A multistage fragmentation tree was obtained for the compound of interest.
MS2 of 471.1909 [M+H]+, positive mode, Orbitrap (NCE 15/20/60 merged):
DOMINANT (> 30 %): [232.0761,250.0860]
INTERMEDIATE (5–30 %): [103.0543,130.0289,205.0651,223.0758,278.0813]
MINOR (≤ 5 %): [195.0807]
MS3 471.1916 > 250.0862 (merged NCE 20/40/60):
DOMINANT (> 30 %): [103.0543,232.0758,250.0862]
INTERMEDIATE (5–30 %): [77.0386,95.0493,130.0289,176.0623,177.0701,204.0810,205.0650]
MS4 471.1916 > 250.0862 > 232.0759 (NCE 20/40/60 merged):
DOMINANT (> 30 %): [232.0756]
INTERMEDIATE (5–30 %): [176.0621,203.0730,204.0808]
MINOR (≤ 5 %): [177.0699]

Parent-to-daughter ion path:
C28H27N2O5+ -(C12H15NO3)-> C16H12NO2+ -(H2O)-> C16H10NO+
{"formula": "C28H26N2O5", "smiles": "c1ccccc1CC(C(=O)Nc1ccc(C(=O)OCCCC)cc1)N1C(=O)c2ccccc2C1=O"}
